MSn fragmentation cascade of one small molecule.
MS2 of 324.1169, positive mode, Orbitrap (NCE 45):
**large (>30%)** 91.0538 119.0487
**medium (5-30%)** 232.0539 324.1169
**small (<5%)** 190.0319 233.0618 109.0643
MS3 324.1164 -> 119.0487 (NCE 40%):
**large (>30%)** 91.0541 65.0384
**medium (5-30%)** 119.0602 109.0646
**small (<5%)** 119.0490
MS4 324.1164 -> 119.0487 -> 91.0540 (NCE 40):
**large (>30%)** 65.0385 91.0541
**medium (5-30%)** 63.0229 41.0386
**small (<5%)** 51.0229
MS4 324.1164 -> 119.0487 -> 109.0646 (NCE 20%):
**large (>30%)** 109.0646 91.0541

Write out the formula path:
C18H18N3OS+ -(C10H11N3S)-> C8H7O+ -(CO)-> C7H7+
Adduct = [M+H]+
Formula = C18H17N3OS
Name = [4-amino-2-(benzylamino)-1,3-thiazol-5-yl](4-methylphenyl)methanone
Smiles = c1cc(C)ccc1C(=O)c1sc(NCc2ccccc2)nc1N
